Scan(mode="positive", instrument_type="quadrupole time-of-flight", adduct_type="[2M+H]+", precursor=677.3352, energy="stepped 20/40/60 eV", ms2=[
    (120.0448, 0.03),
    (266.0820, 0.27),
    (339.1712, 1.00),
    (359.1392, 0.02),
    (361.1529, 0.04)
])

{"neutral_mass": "338.1630", "precursor_ion": "C40H45N4O6+", "fragments": "339.1712 C20H23N2O3+, 266.0820 C16H12NO3+, 120.0448 C7H6NO+", "formula": "C20H22N2O3", "rdbe": "11", "groups": "amide, benzene ring", "smiles": "CCN(CC)C(=O)c1ccc(NC(=O)C2Cc3ccccc3O2)cc1"}
